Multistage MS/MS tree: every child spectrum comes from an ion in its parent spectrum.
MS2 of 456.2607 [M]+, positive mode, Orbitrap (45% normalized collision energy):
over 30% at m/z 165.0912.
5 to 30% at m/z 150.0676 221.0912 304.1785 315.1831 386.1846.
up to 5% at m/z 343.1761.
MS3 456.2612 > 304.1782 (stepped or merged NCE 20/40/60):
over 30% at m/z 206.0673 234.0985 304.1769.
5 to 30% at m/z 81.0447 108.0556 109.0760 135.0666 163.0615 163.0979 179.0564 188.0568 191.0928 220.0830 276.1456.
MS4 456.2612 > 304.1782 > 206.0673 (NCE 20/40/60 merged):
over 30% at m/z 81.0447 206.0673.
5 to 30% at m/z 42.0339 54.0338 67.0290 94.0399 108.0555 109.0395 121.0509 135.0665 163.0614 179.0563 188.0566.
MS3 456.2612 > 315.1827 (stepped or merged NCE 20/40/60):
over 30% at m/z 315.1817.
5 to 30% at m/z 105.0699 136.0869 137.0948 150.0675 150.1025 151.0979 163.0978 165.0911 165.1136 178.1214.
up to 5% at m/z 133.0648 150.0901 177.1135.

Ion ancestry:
C24H34N5O4+ -(C9H12O2)-> C15H22N5O2+
C24H34N5O4+ -(C7H11NO2)-> C17H23N4O2+
Formula	C24H34N5O4+
Smiles	COc1ccc(CC[N+]2=C3N=C4C(C(=O)N(CCC(C)C)C(=O)N4C)N3CCC2)cc1OC
